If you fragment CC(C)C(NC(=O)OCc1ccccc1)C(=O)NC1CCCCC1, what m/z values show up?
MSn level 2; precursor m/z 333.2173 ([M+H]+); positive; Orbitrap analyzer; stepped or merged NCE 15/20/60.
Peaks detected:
Masse 91.0539 Int. 100 <C7H7+>
Masse 100.1119 Int. 15 <C6H14N+>
Masse 162.1277 Int. 15 <C11H16N+>
Masse 190.1591 Int. 3
Masse 289.2279 Int. 20 <C18H29N2O+>
Masse 333.2180 Int. 8 <C19H29N2O3+>
